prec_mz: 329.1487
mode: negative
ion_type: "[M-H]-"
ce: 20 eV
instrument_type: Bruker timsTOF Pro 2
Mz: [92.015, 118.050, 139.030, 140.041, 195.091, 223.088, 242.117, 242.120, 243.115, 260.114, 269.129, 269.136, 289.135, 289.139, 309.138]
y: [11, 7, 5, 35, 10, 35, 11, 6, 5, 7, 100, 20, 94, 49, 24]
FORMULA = C16H21F3N2O2
RDBE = 6
GROUPS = amide; secondary amine; benzene ring; pyrrolidine; trifluoromethyl
SMILES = C(=O)(NCc1ccccc1COCC)C1CNCC1C(F)(F)F
